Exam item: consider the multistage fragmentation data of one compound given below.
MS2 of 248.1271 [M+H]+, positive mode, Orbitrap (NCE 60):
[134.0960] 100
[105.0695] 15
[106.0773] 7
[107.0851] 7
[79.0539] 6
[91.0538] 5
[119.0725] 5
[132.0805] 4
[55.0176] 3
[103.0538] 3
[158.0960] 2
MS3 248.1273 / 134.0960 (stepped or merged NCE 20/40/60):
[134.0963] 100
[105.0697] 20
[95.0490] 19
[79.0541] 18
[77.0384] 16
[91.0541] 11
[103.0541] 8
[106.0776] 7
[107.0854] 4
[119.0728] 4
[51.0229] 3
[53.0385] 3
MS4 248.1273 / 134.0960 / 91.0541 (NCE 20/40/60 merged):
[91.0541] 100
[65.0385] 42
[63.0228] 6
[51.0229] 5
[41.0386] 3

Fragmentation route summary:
C14H18NO3+, minus C5H6O3 gives C9H12N+, minus C2H5N gives C7H7+
What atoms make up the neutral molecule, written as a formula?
C14H17NO3
Structure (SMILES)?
Cc1ccc(N2CC(C(=O)O)CCC2=O)cc1C
